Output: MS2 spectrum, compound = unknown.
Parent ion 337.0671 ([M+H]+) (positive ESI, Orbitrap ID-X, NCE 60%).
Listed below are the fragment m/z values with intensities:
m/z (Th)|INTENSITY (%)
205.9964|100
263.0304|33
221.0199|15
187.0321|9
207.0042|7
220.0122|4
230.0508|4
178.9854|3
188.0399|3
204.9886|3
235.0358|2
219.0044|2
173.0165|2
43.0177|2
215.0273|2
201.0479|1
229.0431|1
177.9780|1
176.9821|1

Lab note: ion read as [M+H]+, so M = 337.0671 - 1.0073 = 336.0598 Da.
56 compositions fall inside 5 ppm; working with C15H16N2O3S2 (-1.2 ppm; RDBE 9).
Sub-formulas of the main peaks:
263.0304 C12H11N2OS2+, loss of C3H6O2 (methyl acetate or propionic acid)
230.0508 C12H10N2OS+, loss of C3H7O2S
221.0199 C10H9N2S2+, loss of C5H8O3
220.0122 C10H8N2S2+, loss of C5H9O3
207.0042 C9H7N2S2+, loss of C6H10O3
205.9964 C9H6N2S2+, loss of C6H11O3
187.0321 C10H7N2S+, loss of C5H10O3S
178.9854 C8H5NS2+, loss of C7H12NO3
Best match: ethyl 4-[(2-oxopropyl)sulfanyl]-6,7-dihydro-5H-cyclopenta[4,5]thieno[2,3-d]pyrimidine-5-carboxylate (C15H16N2O3S2), SMILES CCOC(=O)C1CCc2sc3ncnc(SCC(C)=O)c3c21
